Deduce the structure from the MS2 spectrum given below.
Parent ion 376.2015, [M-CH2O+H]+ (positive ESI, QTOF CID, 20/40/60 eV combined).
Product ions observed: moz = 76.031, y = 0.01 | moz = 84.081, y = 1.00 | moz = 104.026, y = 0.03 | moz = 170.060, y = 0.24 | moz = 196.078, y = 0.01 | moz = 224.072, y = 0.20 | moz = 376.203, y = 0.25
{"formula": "C24H27N3O3", "groups": "amide, imide, tertiary amine, benzene ring, piperidine", "smiles": "Cc1cccc(C)c1N1C(=O)CC(N2CCC(C(=O)Nc3ccccc3)CC2)C1=O"}
